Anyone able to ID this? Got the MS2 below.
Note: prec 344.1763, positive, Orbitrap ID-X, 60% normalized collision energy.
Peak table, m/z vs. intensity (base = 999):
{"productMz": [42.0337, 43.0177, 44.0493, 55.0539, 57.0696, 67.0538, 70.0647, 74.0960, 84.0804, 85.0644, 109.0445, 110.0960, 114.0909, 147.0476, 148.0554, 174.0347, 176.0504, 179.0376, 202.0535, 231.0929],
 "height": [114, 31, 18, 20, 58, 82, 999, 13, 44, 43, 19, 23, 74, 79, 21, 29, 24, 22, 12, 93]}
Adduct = [M+H]+
Formula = C19H22FN3O2
Groups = amide, tertiary amine, benzene ring, pyridine, aryl fluoride
Smiles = O=C(NCC1CCN1C1CCOCC1)c1cc(F)c2ncccc2c1
